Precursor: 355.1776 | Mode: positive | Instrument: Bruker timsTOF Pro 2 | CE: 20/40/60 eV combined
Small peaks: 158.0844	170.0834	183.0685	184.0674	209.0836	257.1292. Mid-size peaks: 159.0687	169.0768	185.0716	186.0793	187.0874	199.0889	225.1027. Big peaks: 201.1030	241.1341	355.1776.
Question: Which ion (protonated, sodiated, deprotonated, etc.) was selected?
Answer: [M+H]+
Question: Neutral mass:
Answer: 354.1692
Question: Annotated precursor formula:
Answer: C19H23N4O3+
Question: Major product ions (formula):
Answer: 241.1341 C15H17N2O+; 201.1030 C12H13N2O+; 199.0889 C12H11N2O+; 186.0793 C11H10N2O+; 185.0716 C11H9N2O+
Question: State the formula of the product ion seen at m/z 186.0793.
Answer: C11H10N2O+
Question: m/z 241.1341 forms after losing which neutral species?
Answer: C4H6N2O2
Question: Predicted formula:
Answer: C19H22N4O3
Question: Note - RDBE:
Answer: 11
Question: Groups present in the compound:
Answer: alcohol; methoxy; aniline nitrogen; benzene ring; pyridine; pyrrolidine; pyrazole
Question: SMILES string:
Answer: COc1cccc2c(N3CC(O)C(Oc4cnn(C)c4)C3)c(C)cnc12
